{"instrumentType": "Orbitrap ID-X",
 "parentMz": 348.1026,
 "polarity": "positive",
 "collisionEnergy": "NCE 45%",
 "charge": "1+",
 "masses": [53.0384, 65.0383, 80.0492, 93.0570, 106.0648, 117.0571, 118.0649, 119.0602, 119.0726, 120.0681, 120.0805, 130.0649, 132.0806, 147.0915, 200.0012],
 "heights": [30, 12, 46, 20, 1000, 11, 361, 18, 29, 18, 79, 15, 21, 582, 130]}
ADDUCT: [M+H]+
FORMULA: C16H17N3O4S
GROUPS: nitro; sulfonamide; benzene ring; pyridine; pyrrolidine
SMILES: N1(S(=O)(=O)c2c(C)cccc2[N+](=O)[O-])CCC(c2ccccn2)C1
